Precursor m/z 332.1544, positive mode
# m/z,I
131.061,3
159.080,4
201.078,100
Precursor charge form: [M+H]+
Give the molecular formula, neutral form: C16H21N5OS
Can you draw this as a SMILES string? CCC1CN(C(=O)NCc2ccc(-n3cncn3)cc2)CCS1
Record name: 2-ethyl-N-{[4-(1H-1,2,4-triazol-1-yl)phenyl]methyl}thiomorpholine-4-carboxamide
Instrument: Bruker timsTOF Pro 2
Energy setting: 40 eV
Collision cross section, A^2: 194.2
